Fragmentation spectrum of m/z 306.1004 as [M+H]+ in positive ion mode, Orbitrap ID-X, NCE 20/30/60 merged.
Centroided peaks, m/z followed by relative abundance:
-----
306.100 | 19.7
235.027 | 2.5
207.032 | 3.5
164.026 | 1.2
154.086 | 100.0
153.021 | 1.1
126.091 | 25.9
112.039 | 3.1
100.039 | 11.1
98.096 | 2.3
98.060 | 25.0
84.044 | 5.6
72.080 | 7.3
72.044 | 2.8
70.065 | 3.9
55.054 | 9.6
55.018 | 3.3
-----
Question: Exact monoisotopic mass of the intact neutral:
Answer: 305.0931
Question: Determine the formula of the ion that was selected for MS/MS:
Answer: C15H17ClN3O2+
Question: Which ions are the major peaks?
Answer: 126.091 C7H12NO+, 98.060 C5H8NO+, 84.044 C4H6NO+, 72.080 C4H10N+, 55.054 C4H7+
Question: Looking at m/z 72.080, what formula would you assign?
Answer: C4H10N+
Question: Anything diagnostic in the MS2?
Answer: 70.065 = pyrrolinium (proline/pyrrolidine immonium)
Question: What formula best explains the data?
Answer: C15H16ClN3O2
Question: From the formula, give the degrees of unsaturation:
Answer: 9
Question: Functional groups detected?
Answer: amide, benzene ring, pyrrolidine, aryl chloride
Question: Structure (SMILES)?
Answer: O=C(CCc1nc(-c2ccc(Cl)cc2)no1)N1CCCC1
